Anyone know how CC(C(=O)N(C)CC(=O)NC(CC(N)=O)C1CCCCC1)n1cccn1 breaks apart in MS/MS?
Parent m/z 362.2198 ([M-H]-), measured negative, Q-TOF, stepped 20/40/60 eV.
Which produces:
(67.0310,13)
(87.0568,7)
(113.0362,10)
(152.1080,6)
(166.0981,9)
(181.1346,8)
(192.0778,6)
(195.1136,10)
(209.1044,29)
(240.1724,17)
(362.2199,100)
